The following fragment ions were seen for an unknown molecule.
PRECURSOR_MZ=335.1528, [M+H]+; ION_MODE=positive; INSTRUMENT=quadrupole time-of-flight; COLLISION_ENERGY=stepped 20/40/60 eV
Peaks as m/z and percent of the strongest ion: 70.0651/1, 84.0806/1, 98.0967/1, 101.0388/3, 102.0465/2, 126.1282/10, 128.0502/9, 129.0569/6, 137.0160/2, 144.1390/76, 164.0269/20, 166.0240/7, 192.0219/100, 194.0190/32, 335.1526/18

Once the [M+H]+ adduct is accounted for, M = 335.1528 - 1.0073 = 334.1455 Da.
How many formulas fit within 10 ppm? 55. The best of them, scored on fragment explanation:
C18H23ClN2O2 +2.1 ppm, 86%
C16H22N4O2S -2.5 ppm, 85%
C17H23N2O3P +2.7 ppm, 86%
C16H19FN4O3 +4.2 ppm, 87%
C16H19FN4O3 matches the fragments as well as C18H23ClN2O2; still, the formula is C18H23ClN2O2 (+2.1 ppm, RDBE 8).
Major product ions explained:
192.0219 C10H7ClNO+, loss of C8H17NO
164.0269 C9H7ClN+, loss of C9H17NO2
144.1390 C8H18NO+, loss of C10H6ClNO
128.0502 C9H6N+, loss of C9H18ClNO2
126.1282 C8H16N+, loss of C10H8ClNO2
Structural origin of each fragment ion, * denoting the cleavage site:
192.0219 *C(=O)c1c(C)[nH]c2ccc(Cl)cc12
164.0269 *c1c(C)[nH]c2ccc(Cl)cc12
144.1390 *N1CCCC(CC)(CO)C1
128.0502 *c1ccc2[nH]c(C)c(*)c2c1
Best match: CCC1(CO)CCCN(C(=O)c2c(C)[nH]c3ccc(Cl)cc23)C1 [C18H23ClN2O2]
